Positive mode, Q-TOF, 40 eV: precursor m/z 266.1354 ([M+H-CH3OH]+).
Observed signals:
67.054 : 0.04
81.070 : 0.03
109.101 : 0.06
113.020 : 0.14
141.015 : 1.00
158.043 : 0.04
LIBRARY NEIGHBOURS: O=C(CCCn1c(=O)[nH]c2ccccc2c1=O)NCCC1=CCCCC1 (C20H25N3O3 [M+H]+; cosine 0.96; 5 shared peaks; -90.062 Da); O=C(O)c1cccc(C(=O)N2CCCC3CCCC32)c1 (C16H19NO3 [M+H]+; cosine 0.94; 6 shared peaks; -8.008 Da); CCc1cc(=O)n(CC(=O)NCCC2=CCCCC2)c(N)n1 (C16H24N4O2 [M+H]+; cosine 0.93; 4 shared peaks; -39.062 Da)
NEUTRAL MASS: 297.1540
FORMULA: C16H21F2NO2
SMILES: COCCC1(CNC(=O)c2cc(F)ccc2F)CCCC1
